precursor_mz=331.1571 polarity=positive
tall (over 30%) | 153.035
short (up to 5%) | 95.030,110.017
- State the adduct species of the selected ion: [M+H]+
- Composition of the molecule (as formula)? C17H19FN4O2
- Identify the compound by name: N-[1-(2-fluoro-4-methoxybenzoyl)piperidin-4-yl]pyridazin-3-amine
- Suggested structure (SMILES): COc1ccc(C(=O)N2CCC(Nc3cccnn3)CC2)c(F)c1
- Instrument: Bruker timsTOF Pro 2
- Which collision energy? 40 eV
- Collision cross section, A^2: 173.9
